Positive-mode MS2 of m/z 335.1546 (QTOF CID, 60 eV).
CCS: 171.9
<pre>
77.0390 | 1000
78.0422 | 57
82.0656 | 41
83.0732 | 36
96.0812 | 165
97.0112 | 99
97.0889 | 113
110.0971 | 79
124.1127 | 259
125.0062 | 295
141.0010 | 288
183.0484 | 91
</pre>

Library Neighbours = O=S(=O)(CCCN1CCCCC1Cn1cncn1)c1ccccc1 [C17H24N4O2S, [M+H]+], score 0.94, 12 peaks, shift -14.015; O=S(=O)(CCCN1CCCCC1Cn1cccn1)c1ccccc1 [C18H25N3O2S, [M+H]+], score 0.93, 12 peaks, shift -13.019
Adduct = [M+H]+
Neutral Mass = 334.1463
Formula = C16H22N4O2S
Fragments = 183.0484 C9H11O2S+, 141.0010 C6H5O2S+, 125.0062 C6H5OS+, 124.1127 C8H14N+, 97.0889 C6H11N+, 97.0112 C5H5S+, 96.0812 C6H10N+, 77.0390 C6H5+
Groups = sulfone; tertiary amine; benzene ring; pyrrolidine
Smiles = O=S(=O)(CCCN1CCCC1Cn1cncn1)c1ccccc1
